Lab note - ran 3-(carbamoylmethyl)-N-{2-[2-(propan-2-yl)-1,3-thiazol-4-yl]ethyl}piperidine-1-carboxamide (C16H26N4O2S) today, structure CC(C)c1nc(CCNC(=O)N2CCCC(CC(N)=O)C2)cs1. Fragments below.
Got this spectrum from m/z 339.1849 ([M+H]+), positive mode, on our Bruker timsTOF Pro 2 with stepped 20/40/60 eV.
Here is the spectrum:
- >30%: 197.075 154.069 143.119 126.092
- 5-30%: 339.185 139.046 138.038 85.011
Ion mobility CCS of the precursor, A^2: 180.5
